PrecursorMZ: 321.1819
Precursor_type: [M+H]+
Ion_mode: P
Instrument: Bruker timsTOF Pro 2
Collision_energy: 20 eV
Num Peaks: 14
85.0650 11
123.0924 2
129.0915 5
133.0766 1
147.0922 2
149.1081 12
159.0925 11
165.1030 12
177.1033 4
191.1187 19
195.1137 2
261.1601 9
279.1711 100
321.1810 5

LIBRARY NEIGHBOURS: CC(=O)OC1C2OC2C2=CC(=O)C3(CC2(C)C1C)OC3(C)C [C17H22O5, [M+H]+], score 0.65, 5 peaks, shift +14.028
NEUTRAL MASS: 320.1736
FORMULA: C17H24N2O4
FRAGMENTS: 279.1711 C15H23N2O3+, 191.1187 C11H15N2O+, 149.1081 C9H13N2+
SMILES: CC(=O)N(C)c1ccccc1NC(=O)C(C)OCC1CCCO1
NAME: N-[2-(N-methylacetamido)phenyl]-2-[(oxolan-2-yl)methoxy]propanamide
